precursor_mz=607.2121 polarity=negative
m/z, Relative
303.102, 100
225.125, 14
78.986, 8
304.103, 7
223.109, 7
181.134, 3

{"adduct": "[2M-H]-", "neutral_mass": "304.1093", "formula": "C12H20N2O5S", "smiles": "CS(=O)(=O)N1CCCC1C(=O)N1CCCC(C(=O)O)C1", "instrument": "Bruker timsTOF Pro 2", "collision_energy": "20/40/60 eV combined", "ccs": "234.5"}
